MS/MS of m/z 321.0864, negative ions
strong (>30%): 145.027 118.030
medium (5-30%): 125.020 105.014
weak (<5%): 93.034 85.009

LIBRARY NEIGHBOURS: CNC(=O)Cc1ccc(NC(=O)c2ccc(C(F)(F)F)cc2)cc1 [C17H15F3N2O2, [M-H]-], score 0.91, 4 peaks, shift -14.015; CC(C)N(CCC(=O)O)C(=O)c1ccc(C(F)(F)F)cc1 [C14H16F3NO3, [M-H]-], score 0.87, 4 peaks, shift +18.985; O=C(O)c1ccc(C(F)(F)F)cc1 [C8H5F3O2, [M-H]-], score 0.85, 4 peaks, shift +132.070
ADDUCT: [M-H]-
FORMULA: C16H13F3N2O2
SMILES: CNC(=O)c1ccc(NC(=O)c2ccc(C(F)(F)F)cc2)cc1
INSTRUMENT: Bruker timsTOF Pro 2
COLLISION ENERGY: 60 eV
CCS: 174.6
